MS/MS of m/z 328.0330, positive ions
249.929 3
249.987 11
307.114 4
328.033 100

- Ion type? [M+H]+
- Monoisotopic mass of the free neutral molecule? 327.0259
- Formula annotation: C17H14BrNO
- Neutral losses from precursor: C6H6 (benzene) to 249.987
- Annotation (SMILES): COc1nc2cc(Br)ccc2cc1Cc1ccccc1
- MS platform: Orbitrap ID-X
- Collision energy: NCE 20
